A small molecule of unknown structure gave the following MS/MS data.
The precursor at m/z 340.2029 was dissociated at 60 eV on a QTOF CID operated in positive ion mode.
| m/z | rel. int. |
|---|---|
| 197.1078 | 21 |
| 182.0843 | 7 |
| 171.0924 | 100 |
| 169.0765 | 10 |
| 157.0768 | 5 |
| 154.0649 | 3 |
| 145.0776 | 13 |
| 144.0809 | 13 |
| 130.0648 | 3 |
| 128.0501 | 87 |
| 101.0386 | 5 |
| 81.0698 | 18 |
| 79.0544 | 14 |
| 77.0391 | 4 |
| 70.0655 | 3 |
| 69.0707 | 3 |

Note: [M+H]+ assumed; M = 340.2029 - 1.0073 = 339.1956 Da.
Candidate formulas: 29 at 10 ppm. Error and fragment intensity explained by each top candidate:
C20H25N3O2 +2.8 ppm, 100%
C13H22FN9O +7.3 ppm, 89%
C15H23F2N7 -7.9 ppm, 90%
Scoring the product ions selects C20H25N3O2 (mass error +2.8 ppm, RDBE 10).
Proposed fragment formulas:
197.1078 C13H13N2+, loss of C7H13NO2
171.0924 C11H11N2+, loss of C9H15NO2
128.0501 C9H6N+, loss of C11H20N2O2
81.0698 C6H9+, loss of C14H17N3O2
79.0544 C6H7+, loss of C14H19N3O2
Substructures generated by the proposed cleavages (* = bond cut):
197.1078 *CCN(CC*)c1ccc2ccccc2n1
128.0501 *c1ccc2ccccc2n1
In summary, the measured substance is CC1CC(C(=O)N2CCN(c3ccc4ccccc4n3)CC2)CCO1, of composition C20H25N3O2.
